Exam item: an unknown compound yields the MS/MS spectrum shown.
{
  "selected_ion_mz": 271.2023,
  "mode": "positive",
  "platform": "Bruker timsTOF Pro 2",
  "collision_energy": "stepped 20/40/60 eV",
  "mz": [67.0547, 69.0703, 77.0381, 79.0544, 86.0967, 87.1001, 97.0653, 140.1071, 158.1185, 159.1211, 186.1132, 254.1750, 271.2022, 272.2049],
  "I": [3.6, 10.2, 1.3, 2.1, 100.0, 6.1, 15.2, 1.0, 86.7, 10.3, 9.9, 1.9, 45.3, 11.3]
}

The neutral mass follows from [M+H]+ as 271.2023 - 1.0073 = 270.1950 Da.
Entry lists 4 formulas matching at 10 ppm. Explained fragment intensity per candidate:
C14H26N2O3 +2.5 ppm, 89%
C12H23FN6 -6.7 ppm, 56%
C14H26F4 -7.6 ppm, 0%
C7H23FN8O2 +8.2 ppm, 40%
m/z 158.1185 is explained by C14H26N2O3 as C8H16NO2+; no subformula of C12H23FN6 matches it.
The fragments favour C14H26N2O3 (+2.5 ppm; RDBE 3).
Here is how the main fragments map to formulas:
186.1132 C9H16NO3+, loss of C5H11N
158.1185 C8H16NO2+, loss of C6H11NO
97.0653 C6H9O+, loss of C8H18N2O2
86.0967 C5H12N+, loss of C9H15NO3; leucine/isoleucine immonium
69.0703 C5H9+, loss of C9H18N2O3
67.0547 C5H7+, loss of C9H20N2O3
Explained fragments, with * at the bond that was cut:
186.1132 *C(=O)N1CCOC2(CCOCC2)C1
158.1185 *N1CCOC2(CCOCC2)C1
86.0967 *C(N)C(C)CC
69.0703 *C(*)C(C)CC
Top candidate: 2-amino-1-{1,9-dioxa-4-azaspiro[5.5]undecan-4-yl}-3-methylpentan-1-one, C14H26N2O3, SMILES C(=O)(C(N)C(C)CC)N1CCOC2(CCOCC2)C1
